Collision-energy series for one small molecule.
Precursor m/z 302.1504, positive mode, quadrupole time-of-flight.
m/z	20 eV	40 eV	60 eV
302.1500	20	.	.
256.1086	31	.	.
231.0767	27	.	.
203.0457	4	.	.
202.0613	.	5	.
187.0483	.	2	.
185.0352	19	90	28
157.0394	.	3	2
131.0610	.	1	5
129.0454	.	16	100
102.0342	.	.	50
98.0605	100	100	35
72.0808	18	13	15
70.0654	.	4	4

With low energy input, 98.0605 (C5H8NO+) is the prominent product ion; with high energy input, 129.0454 (C8H5N2+) is.
{"adduct": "[M+H]+", "fragments": "256.1086 C14H14N3O2+; 231.0767 C12H11N2O3+; 185.0352 C10H5N2O2+; 129.0454 C8H5N2+; 98.0605 C5H8NO+; 72.0808 C4H10N+", "formula": "C16H19N3O3", "smiles": "CCOC(=O)c1[nH]c2ccccc2c1NC(=O)N1CCCC1"}
